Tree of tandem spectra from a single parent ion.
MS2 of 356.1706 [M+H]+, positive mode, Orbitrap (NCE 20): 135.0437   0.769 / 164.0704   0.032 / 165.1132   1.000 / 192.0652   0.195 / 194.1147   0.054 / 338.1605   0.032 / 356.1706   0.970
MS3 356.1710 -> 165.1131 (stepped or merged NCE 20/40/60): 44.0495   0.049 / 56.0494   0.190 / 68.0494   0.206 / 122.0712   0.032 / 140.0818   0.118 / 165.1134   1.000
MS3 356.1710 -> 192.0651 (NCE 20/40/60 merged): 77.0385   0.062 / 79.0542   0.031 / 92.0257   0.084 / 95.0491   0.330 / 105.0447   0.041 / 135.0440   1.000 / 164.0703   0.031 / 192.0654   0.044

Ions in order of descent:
C18H22N5O3+ -(C10H9NO3)-> C8H13N4+
C18H22N5O3+ -(C8H12N4)-> C10H10NO3+
Suggest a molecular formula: C18H21N5O3. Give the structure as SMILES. COc1ccccc1C(=O)NCC(=O)N1CCn2c(nnc2C2CC2)C1.
